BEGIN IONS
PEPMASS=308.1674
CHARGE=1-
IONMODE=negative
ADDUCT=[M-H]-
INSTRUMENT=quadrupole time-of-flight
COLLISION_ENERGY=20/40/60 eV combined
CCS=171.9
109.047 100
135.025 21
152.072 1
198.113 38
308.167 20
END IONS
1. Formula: C17H24FNO3
2. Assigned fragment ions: 198.113 C10H16NO3-; 135.025 C8H4FO-; 109.047 C7H6F-
3. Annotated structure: C1(C)(C)C(OCC)CC1(O)CNC(=O)Cc1cccc(F)c1
